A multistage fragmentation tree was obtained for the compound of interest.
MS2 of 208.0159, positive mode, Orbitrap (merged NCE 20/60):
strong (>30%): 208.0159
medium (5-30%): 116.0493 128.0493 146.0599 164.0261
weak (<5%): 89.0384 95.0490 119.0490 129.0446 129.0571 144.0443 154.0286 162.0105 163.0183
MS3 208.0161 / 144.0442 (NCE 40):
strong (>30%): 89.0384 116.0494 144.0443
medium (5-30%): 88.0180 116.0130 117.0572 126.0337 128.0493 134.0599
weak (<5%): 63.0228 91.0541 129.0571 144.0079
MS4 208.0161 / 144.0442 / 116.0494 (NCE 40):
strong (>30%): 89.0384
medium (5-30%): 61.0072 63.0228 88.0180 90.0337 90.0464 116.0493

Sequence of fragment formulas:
C10H7ClNO2+, minus CHClO gives C9H6NO+, minus CO gives C8H6N+
ADDUCT	[M+H]+
FORMULA	C10H6ClNO2
SMILES	O=C(O)c1ccc(Cl)c2ncccc12
